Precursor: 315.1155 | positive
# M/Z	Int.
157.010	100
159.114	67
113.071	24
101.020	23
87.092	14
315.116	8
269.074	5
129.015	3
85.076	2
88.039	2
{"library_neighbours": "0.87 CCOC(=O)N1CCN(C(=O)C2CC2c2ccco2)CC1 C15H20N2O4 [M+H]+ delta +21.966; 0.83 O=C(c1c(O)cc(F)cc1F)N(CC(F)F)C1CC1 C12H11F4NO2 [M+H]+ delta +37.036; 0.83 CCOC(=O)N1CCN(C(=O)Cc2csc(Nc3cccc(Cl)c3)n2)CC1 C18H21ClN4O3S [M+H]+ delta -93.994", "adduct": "[M+H]+", "candidate_formulas": "C14H16F2N2O4 (+1.3 ppm), C22H15FO (-7.9 ppm), C16H23ClO2S (-8.0 ppm); 52 CHNOPSFCl formulas within 10 ppm", "formula": "C14H16F2N2O4", "smiles": "CCOC(=O)N1CCN(C(=O)c2c(O)cc(F)cc2F)CC1", "name": "ethyl 4-(2,4-difluoro-6-hydroxybenzoyl)piperazine-1-carboxylate", "instrument": "Bruker timsTOF Pro 2", "collision_energy": "20/40/60 eV combined", "ccs": "170.4"}
